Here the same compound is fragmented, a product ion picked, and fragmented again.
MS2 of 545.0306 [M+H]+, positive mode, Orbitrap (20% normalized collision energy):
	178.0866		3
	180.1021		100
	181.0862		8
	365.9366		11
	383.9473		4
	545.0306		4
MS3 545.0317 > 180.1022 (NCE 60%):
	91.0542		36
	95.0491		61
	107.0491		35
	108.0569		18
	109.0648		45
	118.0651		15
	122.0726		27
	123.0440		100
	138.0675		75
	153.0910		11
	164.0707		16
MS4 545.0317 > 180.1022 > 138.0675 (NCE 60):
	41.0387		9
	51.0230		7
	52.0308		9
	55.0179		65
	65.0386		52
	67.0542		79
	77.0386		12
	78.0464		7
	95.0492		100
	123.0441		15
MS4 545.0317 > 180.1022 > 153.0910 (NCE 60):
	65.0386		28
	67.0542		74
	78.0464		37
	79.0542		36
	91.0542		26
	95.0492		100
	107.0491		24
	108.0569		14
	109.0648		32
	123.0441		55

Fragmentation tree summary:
C23H18Cl2F3N2O4S+ -(C13H4Cl2F3NO2S)-> C10H14NO2+ -(C2H4N)-> C8H10O2+
C23H18Cl2F3N2O4S+ -(C13H4Cl2F3NO2S)-> C10H14NO2+ -(CHN)-> C9H13O2+
Predicted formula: C23H17Cl2F3N2O4S. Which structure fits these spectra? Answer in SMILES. COc1cc2c(cc1OC)CN(C(=O)c1c(Sc3c(Cl)cccc3Cl)cc(C(F)(F)F)[nH]c1=O)C2.
